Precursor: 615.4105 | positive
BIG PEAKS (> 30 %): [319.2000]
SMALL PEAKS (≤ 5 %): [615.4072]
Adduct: [2M+Na]+
Formula: C16H28N2O3
Fragments: 319.2000 C16H28N2NaO3+
Instrument: Bruker timsTOF Pro 2
Collision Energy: 20 eV
Ccs: 250.0
